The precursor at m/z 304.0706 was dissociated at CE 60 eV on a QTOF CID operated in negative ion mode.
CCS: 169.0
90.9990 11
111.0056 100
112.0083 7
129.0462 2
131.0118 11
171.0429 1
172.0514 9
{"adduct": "[M-H]-", "candidate_formulas": "C15H10F3N3O (+0.9 ppm), C12H12ClN7O (-4.3 ppm), C8H7F4N9 (+6.0 ppm); 54 CHNOPSFCl formulas within 10 ppm", "formula": "C15H10F3N3O", "smiles": "Cc1cc(NC(=O)c2c(F)ccc(F)c2F)cc2[nH]ncc12"}
